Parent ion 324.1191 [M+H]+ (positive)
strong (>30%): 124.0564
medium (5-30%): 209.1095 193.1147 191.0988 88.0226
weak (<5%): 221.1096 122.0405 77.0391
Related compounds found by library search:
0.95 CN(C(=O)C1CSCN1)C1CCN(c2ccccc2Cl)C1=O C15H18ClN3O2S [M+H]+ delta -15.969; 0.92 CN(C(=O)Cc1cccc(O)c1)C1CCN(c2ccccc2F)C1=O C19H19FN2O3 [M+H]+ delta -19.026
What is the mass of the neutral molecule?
323.1104
Empirical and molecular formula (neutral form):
C15H18FN3O2S
Precursor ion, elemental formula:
C15H19FN3O2S+
Give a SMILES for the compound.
CN(C(=O)C1CSCN1)C1CCN(c2ccccc2F)C1=O
What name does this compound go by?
(4S)-N-[1-(2-fluorophenyl)-2-oxopyrrolidin-3-yl]-N-methyl-1,3-thiazolidine-4-carboxamide
Instrument:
Bruker timsTOF Pro 2
Which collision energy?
40 eV
Collision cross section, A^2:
173.3
